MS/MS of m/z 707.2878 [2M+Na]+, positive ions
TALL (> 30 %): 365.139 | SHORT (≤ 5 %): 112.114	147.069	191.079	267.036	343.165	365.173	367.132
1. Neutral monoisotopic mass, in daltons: 342.1492
2. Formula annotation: C18H19FN4O2
3. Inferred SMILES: Cc1cc(NC(=O)C2CCN(Cc3ccc(C#N)cc3F)CC2)no1
4. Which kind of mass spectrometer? Bruker timsTOF Pro 2
5. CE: 60 eV
6. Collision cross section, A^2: 251.8
